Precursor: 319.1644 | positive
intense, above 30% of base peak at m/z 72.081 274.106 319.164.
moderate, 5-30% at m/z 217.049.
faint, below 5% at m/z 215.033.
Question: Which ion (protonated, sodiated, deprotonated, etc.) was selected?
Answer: [M+H]+
Question: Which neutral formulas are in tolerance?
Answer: C13H26F3O3P (-0.1 ppm), C12H22F4N2O3 (+1.5 ppm), C18H23FN2S (+1.7 ppm), C10H19FN8O3 (+2.2 ppm); 17 CHNOPSFCl formulas within 5 ppm
Question: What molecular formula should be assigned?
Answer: C18H23FN2S
Question: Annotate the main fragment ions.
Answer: 274.106 C16H17FNS+; 217.049 C13H10FS+; 215.033 C13H8FS+; 72.081 C4H10N+
Question: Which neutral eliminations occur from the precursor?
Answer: C2H7N (dimethylamine or ethylamine) to 274.106
Question: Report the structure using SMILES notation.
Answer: CN(C)CCN(C)Cc1ccccc1Sc1ccccc1F
Question: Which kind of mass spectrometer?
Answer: Orbitrap ID-X
Question: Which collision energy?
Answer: 20% (normalized)
